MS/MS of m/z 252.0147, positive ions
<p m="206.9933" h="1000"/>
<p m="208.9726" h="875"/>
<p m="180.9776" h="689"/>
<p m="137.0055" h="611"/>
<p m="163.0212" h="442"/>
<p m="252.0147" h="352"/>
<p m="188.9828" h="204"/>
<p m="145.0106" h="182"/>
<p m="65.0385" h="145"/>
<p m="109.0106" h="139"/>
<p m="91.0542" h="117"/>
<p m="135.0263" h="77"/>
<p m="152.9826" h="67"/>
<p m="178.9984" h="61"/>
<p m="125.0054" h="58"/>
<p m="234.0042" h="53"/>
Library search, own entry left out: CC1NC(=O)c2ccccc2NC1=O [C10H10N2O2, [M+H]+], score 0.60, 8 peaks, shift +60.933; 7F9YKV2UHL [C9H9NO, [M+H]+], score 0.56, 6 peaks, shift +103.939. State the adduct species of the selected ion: [M+H]+. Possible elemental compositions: C11H9NO2S2 (-0.2 ppm), C8H5ClF3N3O (+0.4 ppm), C8H10FNO3S2 (-4.7 ppm); 15 CHNOPSFCl formulas within 5 ppm. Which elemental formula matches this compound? C11H9NO2S2. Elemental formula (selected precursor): C11H10NO2S2+. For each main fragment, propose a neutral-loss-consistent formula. 208.9726 C9H5O2S2+, 206.9933 C10H7OS2+, 180.9776 C8H5OS2+. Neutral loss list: CH3NO (formamide (or NH3 + CO)) to 206.9933. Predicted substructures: lactam; phenol; thioether; benzene ring; thiophene. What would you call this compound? kb NB 142-70. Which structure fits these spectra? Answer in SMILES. O=C1NCCSc2c1sc1ccc(O)cc21. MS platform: Orbitrap ID-X, MSn scans merged into one pseudo-MS2. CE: stepped or merged NCE 20/30/40/60.
